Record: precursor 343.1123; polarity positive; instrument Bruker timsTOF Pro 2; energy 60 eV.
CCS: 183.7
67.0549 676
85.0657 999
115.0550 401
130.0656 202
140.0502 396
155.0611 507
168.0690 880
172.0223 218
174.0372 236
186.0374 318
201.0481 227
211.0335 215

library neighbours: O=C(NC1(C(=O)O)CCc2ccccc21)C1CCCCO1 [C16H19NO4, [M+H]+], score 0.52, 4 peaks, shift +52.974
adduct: [M+H]+
neutral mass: 342.1038
formula: C18H18N2O3S
fragments: 186.0374 C11H8NS+, 85.0657 C5H9O+, 67.0549 C5H7+
groups: amide; nitrile; benzene ring; thiophene
smiles: N#Cc1cc(-c2ccccc2)sc1NC(=O)COCC1CCCO1
